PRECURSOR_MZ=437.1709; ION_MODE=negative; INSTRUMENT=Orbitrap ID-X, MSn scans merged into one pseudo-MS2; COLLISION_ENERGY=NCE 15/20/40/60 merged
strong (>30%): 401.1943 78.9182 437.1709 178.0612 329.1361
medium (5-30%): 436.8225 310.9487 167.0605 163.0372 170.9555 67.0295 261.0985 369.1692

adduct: [M+Cl]-
neutral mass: 402.2016
precursor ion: C19H26ClN6O4-
fragments: 401.1943 C19H25N6O4-; 329.1361 C15H17N6O3-; 67.0295 C3H3N2-
neutral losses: ClH (hydrogen chloride) to 401.1943
formula: C19H26N6O4
rdbe: 10
groups: amide, methoxy, imidazole, pyrimidine
smiles: C(CNC(=O)c1cc2c(=O)n(C)c(=O)n(C)c2n1CCCOC)Cn1ccnc1
